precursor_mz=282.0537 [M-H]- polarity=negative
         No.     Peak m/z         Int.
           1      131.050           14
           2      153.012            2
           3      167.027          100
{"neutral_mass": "283.0611", "candidate_formulas": "C13H14ClNO4 (-0.6 ppm), C12H6FN7O (-2.9 ppm), C11H19ClFNS2 (-7.7 ppm); 36 CHNOPSFCl formulas within 10 ppm", "formula": "C13H14ClNO4", "fragments": "167.027 C9H8ClO-, 131.050 C9H7O-", "smiles": "O=C(O)CCNC(=O)C1COc2ccc(Cl)cc2C1", "instrument": "Bruker timsTOF Pro 2", "collision_energy": "60 eV", "ccs": "169.2"}
